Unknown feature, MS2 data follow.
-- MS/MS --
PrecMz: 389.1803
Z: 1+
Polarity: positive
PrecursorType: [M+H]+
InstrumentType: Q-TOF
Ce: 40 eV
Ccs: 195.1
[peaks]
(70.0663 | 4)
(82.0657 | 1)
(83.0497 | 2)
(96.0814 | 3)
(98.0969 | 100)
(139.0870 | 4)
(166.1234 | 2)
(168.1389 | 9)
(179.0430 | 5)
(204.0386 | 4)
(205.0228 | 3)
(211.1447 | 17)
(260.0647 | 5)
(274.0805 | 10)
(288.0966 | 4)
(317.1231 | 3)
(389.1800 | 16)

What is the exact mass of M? 388.1722
Best-matching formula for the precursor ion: C17H24F3N4O3+
m/z 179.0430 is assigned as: C6H6F3N2O+
How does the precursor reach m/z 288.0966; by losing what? C5H11NO
What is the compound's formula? C17H23F3N4O3
IHD? 7
Candidate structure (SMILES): O=C(NC1CCN(CC2CCOC2)CC1)c1ccc(OCC(F)(F)F)nn1
